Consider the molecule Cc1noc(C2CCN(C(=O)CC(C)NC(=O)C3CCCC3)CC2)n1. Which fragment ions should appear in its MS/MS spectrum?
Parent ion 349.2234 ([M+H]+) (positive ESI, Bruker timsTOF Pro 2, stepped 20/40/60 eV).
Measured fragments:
large, >30%	168.114; 182.119
medium, 5-30%	86.061; 114.092; 140.108; 194.093; 210.124; 236.141; 253.167; 349.225
small, <5%	97.066; 112.076
CCS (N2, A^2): 192.1
